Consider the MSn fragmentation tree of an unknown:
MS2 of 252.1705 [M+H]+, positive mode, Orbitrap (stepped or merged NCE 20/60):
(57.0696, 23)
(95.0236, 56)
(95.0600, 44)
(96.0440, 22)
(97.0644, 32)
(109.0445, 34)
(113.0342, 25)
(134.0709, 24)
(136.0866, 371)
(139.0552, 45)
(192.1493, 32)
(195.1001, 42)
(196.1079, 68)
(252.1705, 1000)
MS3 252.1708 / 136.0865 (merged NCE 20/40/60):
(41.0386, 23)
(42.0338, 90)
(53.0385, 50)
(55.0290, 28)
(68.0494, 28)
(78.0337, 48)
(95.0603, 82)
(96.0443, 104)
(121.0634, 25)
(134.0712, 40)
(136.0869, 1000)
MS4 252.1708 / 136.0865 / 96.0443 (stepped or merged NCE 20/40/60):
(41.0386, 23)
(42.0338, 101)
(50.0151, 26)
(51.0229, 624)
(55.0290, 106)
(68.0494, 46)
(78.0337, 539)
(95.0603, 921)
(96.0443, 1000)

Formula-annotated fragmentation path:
C13H22N3O2+, minus C6H12O2 gives C7H10N3+
- Determine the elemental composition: C13H21N3O2
- What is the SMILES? COC(=O)C1CCn2c(nnc2CC(C)(C)C)C1
